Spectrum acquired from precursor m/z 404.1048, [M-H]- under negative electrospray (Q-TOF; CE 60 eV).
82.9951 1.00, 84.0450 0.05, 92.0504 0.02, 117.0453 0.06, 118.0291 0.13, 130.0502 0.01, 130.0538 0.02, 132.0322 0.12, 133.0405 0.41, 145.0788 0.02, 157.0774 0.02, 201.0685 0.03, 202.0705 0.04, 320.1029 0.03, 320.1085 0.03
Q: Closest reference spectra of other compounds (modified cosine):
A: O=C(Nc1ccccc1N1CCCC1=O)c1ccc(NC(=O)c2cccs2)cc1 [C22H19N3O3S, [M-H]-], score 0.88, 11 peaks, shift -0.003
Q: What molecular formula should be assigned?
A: C22H19N3O3S
Q: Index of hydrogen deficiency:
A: 15
Q: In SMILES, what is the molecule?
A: C(=O)(Nc1ccccc1N1CCCC1=O)c1cccc(NC(=O)c2cccs2)c1
